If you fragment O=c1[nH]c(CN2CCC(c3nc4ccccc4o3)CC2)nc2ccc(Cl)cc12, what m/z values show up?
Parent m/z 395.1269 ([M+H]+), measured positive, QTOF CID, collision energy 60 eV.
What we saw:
strong (>30%): 96.0816 [C6H10N+] 172.0761 [C11H10NO+]
medium (5-30%): 144.0814 [C10H10N+] 157.0525 160.0760 [C10H10NO+] 215.1186 [C13H15N2O+]
weak (<5%): 132.0452 [C8H6NO+] 186.0917 [C12H12NO+]
